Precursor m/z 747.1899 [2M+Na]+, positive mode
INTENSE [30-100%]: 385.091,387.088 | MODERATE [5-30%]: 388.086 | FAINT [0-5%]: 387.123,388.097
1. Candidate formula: C16H18ClF3N2O2
2. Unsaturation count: 7
3. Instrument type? Bruker timsTOF Pro 2
4. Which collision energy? 60 eV
5. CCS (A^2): 260.8
